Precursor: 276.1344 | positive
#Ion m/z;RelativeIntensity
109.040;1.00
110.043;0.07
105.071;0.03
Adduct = [M+H]+
Neutral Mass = 275.1270
Formula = C14H17N3O3
Precursor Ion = C14H18N3O3+
Groups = amide; alcohol; benzene ring; pyrazole
Smiles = Cn1cc(C(=O)NCC(O)COc2ccccc2)cn1
Instrument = Bruker timsTOF Pro 2
Collision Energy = 40 eV
Ccs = 165.4
